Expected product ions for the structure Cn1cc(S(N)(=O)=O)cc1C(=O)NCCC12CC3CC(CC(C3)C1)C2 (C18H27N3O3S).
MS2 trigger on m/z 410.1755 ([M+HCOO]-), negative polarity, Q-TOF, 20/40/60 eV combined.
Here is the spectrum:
77.966 | 6%
159.024 | 58%
364.171 | 100%
410.176 | 4%
Collision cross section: 200.3
